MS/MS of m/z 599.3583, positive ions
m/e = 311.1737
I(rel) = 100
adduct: [2M+Na]+
formula: C17H24N2O2
fragments: 311.1737 C17H24N2NaO2+
instrument: Bruker timsTOF Pro 2
collision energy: 40 eV
ccs: 255.8
